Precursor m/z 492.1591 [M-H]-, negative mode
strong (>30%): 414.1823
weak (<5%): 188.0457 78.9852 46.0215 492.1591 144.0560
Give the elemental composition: C26H27N3O5S. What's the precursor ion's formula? C26H26N3O5S-. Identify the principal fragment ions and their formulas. 414.1823 C25H24N3O3-. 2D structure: CS(=O)(=O)N(Cc1ccccc1)c1ccccc1C(=O)Nc1ccccc1C(=O)N1CCOCC1. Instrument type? Orbitrap ID-X. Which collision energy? NCE 20%.
